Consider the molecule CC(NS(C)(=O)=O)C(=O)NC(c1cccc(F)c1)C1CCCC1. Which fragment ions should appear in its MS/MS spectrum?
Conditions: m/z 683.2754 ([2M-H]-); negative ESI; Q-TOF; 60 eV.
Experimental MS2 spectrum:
{"peak_list": [[78.9855, 15], [194.0860, 5], [263.1568, 100]]}
